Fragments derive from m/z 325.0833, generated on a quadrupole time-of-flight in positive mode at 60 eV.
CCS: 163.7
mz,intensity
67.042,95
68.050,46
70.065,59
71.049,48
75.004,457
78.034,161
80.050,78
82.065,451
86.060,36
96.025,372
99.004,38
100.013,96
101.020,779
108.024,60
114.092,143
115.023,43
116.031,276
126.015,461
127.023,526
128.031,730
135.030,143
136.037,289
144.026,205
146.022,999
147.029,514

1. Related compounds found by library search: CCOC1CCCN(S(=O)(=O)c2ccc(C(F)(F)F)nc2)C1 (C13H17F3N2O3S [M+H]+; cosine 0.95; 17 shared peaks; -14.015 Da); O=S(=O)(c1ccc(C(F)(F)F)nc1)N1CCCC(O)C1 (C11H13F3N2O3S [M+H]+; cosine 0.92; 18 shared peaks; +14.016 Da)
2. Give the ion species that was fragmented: [M+H]+
3. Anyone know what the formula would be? C12H15F3N2O3S
4. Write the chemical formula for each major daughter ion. 146.022 C6H3F3N+, 128.031 C6H4F2N+, 126.015 C6H2F2N+
5. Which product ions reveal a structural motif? 70.065 = pyrrolinium (proline/pyrrolidine immonium)
6. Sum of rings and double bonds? 5
7. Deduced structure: COCC1CCCN1S(=O)(=O)c1ccc(C(F)(F)F)nc1
